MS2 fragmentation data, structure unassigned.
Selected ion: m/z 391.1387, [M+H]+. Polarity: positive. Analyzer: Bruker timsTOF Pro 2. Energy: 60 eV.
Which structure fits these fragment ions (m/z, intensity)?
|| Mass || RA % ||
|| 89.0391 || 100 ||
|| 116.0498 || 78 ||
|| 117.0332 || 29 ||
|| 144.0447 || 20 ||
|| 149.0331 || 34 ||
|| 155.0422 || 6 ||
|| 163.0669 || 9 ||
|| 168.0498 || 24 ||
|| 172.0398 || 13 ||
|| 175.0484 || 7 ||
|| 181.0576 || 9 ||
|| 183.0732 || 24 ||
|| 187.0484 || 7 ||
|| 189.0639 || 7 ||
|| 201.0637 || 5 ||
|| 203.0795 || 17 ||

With [M+H]+ as the ion type, we get M = 391.1387 - 1.0073 = 390.1314.
Taking C19H17F3N4O2 from the 145 candidates at 10 ppm (+2.7 ppm error, RDBE 12).
Peak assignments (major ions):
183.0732 C9H9F2N2+, loss of C10H9FN2O2
168.0498 C8H6F2N2+, loss of C11H12FN2O2
149.0331 C5H4F3N2+, loss of C14H14N2O2
144.0447 C9H6NO+, loss of C10H12F3N3O
116.0498 C8H6N+, loss of C11H12F3N3O2
Product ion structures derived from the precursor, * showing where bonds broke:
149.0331 *C(*)c1ncc(C(F)(F)F)[nH]1
144.0447 *c1ocnc1-c1ccccc1
Record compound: 1-(4-phenyl-1,3-oxazole-5-carbonyl)-3-[5-(trifluoromethyl)-1H-imidazol-2-yl]piperidine [C19H17F3N4O2] c1ccccc1-c1ncoc1C(=O)N1CCCC(c2ncc(C(F)(F)F)[nH]2)C1
Stereochemistry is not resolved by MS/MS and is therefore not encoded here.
